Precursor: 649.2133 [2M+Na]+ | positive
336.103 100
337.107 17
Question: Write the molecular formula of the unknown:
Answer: C15H17F2NO4
Question: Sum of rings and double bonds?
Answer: 7
Question: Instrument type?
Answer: Bruker timsTOF Pro 2
Question: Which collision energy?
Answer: 20 eV
Question: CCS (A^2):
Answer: 238.8
